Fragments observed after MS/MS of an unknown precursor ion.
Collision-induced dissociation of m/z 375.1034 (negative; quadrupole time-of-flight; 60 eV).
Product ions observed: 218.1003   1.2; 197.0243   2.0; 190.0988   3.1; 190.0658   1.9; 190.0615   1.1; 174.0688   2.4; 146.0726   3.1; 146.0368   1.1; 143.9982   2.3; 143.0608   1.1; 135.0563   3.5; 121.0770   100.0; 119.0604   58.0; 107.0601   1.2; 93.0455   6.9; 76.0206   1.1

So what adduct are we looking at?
[M-H]-
Neutral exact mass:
376.1102
What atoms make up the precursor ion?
C18H17ClFN4O2-
Which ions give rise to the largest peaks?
121.0770 C7H9N2-, 119.0604 C7H7N2-, 93.0455 C5H5N2-
Q: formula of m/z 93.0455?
C5H5N2-
The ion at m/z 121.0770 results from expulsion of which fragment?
C11H8ClFN2O2
So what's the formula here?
C18H18ClFN4O2
rdbe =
11
Notes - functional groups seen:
amide, lactam, benzene ring, pyrazole, aryl fluoride, aryl chloride
Which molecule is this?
N-[1-(3-chloro-4-fluorophenyl)-2-oxopyrrolidin-3-yl]-4H,5H,6H,7H-pyrazolo[1,5-a]pyridine-3-carboxamide
SMILES:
O=C(NC1CCN(c2ccc(F)c(Cl)c2)C1=O)c1cnn2c1CCCC2
